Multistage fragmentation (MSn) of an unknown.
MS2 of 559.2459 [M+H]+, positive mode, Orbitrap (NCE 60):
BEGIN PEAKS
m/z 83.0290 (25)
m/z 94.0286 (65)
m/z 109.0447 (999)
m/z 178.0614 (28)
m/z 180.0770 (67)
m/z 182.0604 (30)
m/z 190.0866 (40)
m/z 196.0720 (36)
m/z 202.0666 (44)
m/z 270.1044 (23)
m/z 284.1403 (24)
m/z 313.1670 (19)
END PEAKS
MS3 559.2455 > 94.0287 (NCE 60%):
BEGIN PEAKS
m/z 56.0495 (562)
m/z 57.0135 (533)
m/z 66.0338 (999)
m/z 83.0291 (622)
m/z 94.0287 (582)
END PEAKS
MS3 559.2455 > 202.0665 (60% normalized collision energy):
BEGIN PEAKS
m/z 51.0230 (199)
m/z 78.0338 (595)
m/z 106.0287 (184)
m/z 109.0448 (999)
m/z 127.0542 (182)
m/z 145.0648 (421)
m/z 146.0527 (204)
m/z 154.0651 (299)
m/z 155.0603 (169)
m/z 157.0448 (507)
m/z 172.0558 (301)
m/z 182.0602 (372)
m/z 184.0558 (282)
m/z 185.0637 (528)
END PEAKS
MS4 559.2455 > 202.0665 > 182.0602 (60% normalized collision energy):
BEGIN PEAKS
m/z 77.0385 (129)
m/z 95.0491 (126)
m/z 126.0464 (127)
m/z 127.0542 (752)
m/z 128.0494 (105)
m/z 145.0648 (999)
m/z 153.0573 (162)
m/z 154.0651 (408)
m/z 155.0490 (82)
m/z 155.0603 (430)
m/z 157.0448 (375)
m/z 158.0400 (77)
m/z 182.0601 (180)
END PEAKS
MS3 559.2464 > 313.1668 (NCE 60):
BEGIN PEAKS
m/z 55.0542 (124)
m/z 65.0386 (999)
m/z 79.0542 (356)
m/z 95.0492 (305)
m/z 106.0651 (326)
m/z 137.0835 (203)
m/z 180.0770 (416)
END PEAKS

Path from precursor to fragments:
C30H32FN6O4+ -(C25H28FN5O3)-> C5H4NO+
MolecularFormula: C30H31FN6O4. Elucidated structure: NC(=O)C1(C)CN(C(=O)c2ccc[nH]2)Cc2c(C(=O)Nc3cc(C)c(OC)c(C)c3)nn(Cc3ccc(F)cc3)c21.
